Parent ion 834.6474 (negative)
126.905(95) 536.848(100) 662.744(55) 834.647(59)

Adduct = [M-H]-
Formula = C20H8I4O5
Fragments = 662.744 C19H6I3O3-, 536.848 C19H7I2O3-, 126.905 I-
Diagnostic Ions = 126.905 = iodide
Class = Organoheterocyclic compounds > Benzopyrans > 1-benzopyrans
Smiles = O=C1OC2(c3ccccc31)c1cc(I)c(O)c(I)c1Oc1c2cc(I)c(O)c1I
Name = Erythrosin B
Instrument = Orbitrap ID-X
Collision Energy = NCE 20
